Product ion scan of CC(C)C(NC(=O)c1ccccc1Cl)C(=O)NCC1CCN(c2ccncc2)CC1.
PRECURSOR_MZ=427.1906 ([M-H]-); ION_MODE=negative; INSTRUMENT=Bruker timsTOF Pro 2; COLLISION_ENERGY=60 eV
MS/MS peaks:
ProductMz;Abund;annotation
111.0206;78;
111.0226;42;
114.0339;75;C8H4N-
185.0701;63;C11H9N2O-
272.1263;999;C14H16N4O2-
272.1344;210;
272.1381;182;C15H18N3O2-
